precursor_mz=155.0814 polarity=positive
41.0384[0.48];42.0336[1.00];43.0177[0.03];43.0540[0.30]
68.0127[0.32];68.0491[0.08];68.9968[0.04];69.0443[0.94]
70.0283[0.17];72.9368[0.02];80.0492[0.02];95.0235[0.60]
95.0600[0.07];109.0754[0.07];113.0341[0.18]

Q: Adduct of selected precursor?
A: [M+H]+
Q: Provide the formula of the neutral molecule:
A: C7H10N2O2
Q: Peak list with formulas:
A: 95.0235 C4H3N2O+; 69.0443 C3H5N2+; 41.0384 C3H5+
Q: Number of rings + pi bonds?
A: 4
Q: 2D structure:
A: n1cc(C(=O)O)cn1C(C)C
Q: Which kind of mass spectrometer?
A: Orbitrap ID-X
Q: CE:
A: NCE 60
